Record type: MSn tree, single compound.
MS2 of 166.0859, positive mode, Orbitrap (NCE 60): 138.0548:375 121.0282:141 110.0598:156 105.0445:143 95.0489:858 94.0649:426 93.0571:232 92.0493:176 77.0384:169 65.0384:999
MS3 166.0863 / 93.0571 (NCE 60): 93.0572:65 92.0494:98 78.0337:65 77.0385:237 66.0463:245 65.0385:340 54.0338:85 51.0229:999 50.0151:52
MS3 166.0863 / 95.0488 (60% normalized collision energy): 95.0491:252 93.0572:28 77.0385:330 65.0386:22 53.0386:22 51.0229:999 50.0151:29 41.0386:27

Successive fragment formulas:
C9H12NO2+, minus C3H5O2 gives C6H7N+
C9H12NO2+, minus C3H5NO gives C6H7O+
Question: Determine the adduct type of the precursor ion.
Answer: [M+H]+
Question: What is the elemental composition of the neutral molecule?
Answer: C9H11NO2
Question: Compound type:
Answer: Benzoic acids and derivatives
Question: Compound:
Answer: Ethyl 3-aminobenzoate
Question: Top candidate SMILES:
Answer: CCOC(=O)c1cccc(N)c1
